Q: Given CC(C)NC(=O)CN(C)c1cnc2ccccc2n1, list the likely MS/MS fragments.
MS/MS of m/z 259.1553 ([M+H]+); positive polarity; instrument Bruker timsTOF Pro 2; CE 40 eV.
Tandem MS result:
over 30%: 129.0452 131.0607 172.0874
5 to 30%: 102.0340 104.0501 143.0606 144.0686 145.0763 158.0719 159.0796 200.0822
up to 5%: 77.0385
